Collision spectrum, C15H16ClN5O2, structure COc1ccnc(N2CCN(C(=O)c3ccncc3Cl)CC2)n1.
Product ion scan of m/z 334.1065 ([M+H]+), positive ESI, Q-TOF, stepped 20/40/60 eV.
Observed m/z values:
BIG PEAKS [over 30%]: m/z 334.107; 139.990; 111.995
MID-SIZE PEAKS [5 to 30%]: m/z 183.033; 152.082; 109.040; 84.984; 76.018
SMALL PEAKS [up to 5%]: m/z 193.109
Ion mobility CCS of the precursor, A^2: 176.2
